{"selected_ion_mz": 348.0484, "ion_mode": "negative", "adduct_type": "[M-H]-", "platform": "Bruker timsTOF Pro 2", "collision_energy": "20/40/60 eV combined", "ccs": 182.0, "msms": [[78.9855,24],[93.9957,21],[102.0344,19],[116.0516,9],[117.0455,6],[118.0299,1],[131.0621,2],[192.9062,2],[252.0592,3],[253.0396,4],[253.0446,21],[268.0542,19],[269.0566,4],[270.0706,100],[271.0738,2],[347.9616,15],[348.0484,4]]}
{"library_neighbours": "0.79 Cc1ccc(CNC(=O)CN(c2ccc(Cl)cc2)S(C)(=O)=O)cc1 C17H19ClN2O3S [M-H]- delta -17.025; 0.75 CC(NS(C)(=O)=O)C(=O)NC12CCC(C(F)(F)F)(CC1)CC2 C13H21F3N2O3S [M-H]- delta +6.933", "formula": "C15H15N3O3S2", "smiles": "CS(=O)(=O)N(CC(=O)NCc1cccs1)c1ccc(C#N)cc1", "name": "2-[N-(4-cyanophenyl)methanesulfonamido]-N-[(thiophen-2-yl)methyl]acetamide"}
